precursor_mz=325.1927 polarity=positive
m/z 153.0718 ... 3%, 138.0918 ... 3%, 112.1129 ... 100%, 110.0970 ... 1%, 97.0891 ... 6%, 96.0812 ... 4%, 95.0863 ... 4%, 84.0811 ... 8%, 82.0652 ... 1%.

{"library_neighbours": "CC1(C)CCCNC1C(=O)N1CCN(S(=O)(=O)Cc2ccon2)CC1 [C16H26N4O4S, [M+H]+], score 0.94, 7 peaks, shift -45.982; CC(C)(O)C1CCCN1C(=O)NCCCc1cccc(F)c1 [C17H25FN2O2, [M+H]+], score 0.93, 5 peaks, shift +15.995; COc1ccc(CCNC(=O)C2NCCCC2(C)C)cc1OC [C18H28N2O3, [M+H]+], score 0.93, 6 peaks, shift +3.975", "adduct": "[M+H]+", "formula": "C17H25FN2O3", "fragments": "112.1129 C7H14N+, 97.0891 C6H11N+, 96.0812 C6H10N+, 95.0863 C7H11+, 84.0811 C5H10N+", "smiles": "COc1cc(CCNC(=O)N2CCCC2C(C)(C)O)ccc1F", "instrument": "Bruker timsTOF Pro 2", "collision_energy": "40 eV", "ccs": "170.1"}
